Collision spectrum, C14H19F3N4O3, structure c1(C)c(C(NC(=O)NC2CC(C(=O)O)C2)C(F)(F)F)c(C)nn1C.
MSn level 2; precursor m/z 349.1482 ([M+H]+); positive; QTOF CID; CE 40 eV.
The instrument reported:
+++ [30-100%]:
191.080 234.086
++ [5-30%]:
110.084 111.092 141.082
+ [0-5%]:
109.076 214.079
